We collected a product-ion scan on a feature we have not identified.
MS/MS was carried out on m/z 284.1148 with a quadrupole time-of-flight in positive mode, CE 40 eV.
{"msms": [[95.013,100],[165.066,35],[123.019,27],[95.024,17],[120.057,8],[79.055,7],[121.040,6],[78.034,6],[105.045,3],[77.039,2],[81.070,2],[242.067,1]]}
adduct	[M+H]+
neutral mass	283.1069
precursor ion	C14H14N5O2+
fragments	121.040 C6H5N2O+, 120.057 C6H6N3+, 95.024 C4H3N2O+, 78.034 C5H4N+
formula	C14H13N5O2
groups	pyridine
smiles	c1(-c2nc(-c3ccccn3)no2)ccc(=O)n(CCC)n1
name	2-propyl-6-[3-(pyridin-2-yl)-1,2,4-oxadiazol-5-yl]-2,3-dihydropyridazin-3-one
